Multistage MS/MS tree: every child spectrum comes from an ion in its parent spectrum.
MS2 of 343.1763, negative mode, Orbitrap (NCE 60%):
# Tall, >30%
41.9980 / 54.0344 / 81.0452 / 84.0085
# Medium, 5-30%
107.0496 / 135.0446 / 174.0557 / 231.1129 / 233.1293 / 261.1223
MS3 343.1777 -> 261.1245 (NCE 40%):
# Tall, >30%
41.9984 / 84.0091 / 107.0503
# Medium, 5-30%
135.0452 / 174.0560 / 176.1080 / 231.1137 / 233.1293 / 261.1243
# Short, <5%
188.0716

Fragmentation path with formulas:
C18H23N4O3- -(C4H6N2)-> C14H17N2O3-
What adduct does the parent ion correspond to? [M-H]-
Candidate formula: C18H24N4O3
Which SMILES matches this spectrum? Cc1cc(C(=O)NCC(O)c2ccnn2C)ccc1N1CCOCC1
